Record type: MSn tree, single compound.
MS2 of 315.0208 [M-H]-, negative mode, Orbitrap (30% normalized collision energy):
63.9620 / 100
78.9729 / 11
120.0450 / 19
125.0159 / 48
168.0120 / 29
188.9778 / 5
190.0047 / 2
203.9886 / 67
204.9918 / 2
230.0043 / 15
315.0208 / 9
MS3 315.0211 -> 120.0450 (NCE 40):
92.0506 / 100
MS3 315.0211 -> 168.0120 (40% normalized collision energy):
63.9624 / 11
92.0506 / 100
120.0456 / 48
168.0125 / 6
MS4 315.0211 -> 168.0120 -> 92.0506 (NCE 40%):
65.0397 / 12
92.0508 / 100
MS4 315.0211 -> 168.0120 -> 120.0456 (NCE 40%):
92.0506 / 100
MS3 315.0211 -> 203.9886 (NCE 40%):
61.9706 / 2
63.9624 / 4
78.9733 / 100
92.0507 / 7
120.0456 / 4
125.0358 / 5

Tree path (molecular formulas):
C12H12ClN2O4S- -(C5H6ClNO2)-> C7H6NO2S- -(OS)-> C7H6NO-
C12H12ClN2O4S- -(C5H5NO2)-> C7H7ClNO2S-
{"formula": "C12H13ClN2O4S", "smiles": "CN1C(=O)CC(NS(=O)(=O)Cc2ccccc2Cl)C1=O"}
